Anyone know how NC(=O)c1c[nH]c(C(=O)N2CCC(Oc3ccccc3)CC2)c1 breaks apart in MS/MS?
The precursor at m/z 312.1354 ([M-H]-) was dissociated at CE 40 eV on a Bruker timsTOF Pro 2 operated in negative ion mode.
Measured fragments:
Large, over 30% at m/z 93.035.
Medium, 5 to 30% at m/z 175.088, 218.093.
Small, up to 5% at m/z 108.033, 109.041, 164.046.
CCS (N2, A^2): 184.7
